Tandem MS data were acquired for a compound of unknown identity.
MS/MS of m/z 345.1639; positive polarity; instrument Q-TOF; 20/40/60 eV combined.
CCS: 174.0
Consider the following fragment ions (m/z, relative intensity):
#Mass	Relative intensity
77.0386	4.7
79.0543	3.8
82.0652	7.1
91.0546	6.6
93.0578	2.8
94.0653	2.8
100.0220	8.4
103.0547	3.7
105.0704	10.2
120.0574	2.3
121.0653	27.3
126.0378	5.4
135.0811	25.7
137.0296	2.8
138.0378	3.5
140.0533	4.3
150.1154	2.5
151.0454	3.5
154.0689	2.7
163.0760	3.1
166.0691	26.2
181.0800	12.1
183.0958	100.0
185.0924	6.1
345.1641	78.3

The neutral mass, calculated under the [M+H]+ assumption, is 345.1639 - 1.0073 = 344.1566 Da.
formula_candidates=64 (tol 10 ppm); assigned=C19H24N2O2S; error=+2.3 ppm; rdbe=9
Here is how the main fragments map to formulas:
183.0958 C9H15N2S+, loss of C10H10O2
181.0800 C9H13N2S+, loss of C10H12O2
166.0691 C9H12NS+, loss of C10H13NO2
135.0811 C9H11O+, loss of C10H14N2OS
121.0653 C8H9O+, loss of C11H16N2OS
105.0704 C8H9+, loss of C11H16N2O2S
100.0220 C4H6NS+, loss of C15H19NO2
Bond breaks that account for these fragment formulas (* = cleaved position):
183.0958 *N1CCC(c2nc(C)cs2)CC1
181.0800 *N1CCC(c2nc(C)cs2)CC1
166.0691 *CCC(CC*)c1nc(C)cs1
135.0811 *CCc1cccc(OC)c1
The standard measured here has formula C19H24N2O2S and structure COc1cccc(CCC(=O)N2CCC(c3nc(C)cs3)CC2)c1.
